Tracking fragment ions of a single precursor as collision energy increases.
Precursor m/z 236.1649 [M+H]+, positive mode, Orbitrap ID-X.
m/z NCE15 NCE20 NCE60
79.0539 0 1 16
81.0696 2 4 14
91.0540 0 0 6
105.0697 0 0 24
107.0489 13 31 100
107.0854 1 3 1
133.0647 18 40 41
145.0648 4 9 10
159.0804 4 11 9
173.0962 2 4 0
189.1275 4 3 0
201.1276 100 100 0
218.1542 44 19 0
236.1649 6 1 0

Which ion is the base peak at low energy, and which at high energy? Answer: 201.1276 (C14H17O+) and 107.0489 (C7H7O+), respectively.
Which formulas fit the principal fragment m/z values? 218.1542 C14H20NO+; 201.1276 C14H17O+; 159.0804 C11H11O+; 145.0648 C10H9O+; 133.0647 C9H9O+; 107.0489 C7H7O+; 105.0697 C8H9+; 81.0696 C6H9+
Molecular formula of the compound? C14H21NO2
Propose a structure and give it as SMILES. NCC(c1ccc(O)cc1)C1(O)CCCCC1
